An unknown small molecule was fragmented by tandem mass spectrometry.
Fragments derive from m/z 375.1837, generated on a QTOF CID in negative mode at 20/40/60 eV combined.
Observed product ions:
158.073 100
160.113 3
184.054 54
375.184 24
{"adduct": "[M-H]-", "formula": "C22H24N4O2", "smiles": "O=C(Cc1ccc(-n2cnnc2)cc1)N1CCOC(CCc2ccccc2)C1"}
